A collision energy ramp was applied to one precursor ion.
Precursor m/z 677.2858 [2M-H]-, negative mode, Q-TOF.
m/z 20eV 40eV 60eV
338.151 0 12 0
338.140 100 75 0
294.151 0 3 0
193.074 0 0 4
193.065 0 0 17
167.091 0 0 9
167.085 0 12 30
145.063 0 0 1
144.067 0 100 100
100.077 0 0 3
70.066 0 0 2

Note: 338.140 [C20H20NO4-] is the top peak at low CE, replaced by 144.067 [C6H10NO3-] once the energy is high.
Fragments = 338.140 C20H20NO4-; 193.065 C14H9O-; 167.085 C13H11-; 144.067 C6H10NO3-
Formula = C20H21NO4
Smiles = C1C(CC(=O)O)OCCN1C(=O)Cc1ccc(-c2ccccc2)cc1
